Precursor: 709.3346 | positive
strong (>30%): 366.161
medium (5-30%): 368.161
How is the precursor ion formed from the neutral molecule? [2M+Na]+. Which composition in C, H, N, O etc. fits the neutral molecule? C19H25N3OS. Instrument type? Bruker timsTOF Pro 2. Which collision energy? stepped 20/40/60 eV. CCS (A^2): 269.3.
